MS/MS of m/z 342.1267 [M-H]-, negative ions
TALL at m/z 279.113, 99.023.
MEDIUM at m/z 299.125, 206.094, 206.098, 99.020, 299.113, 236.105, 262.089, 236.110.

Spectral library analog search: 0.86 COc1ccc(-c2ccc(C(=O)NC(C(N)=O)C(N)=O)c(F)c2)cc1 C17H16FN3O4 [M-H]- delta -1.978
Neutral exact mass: 343.1332
Candidate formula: C18H18FN3O3
Formula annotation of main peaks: 279.113 C17H15N2O2-, 99.020 C3H3N2O2-
Compound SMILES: Cc1ccc(-c2ccc(C(=O)NC(C(N)=O)C(N)=O)c(F)c2)cc1C
Instrument: Bruker timsTOF Pro 2
Which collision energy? 20 eV
CCS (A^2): 192.2
